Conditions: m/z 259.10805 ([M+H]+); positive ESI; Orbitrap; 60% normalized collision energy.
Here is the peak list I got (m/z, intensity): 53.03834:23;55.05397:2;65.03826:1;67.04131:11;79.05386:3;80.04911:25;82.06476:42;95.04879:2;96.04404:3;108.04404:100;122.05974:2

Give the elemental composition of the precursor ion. C14H15N2O3+. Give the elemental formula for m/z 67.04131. C4H5N+. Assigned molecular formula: C14H14N2O3. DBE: 9. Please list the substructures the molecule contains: carboxylic acid, amide, benzene ring. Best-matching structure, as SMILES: Cc1cc(NC(=O)c2cccn2C)ccc1C(=O)O.
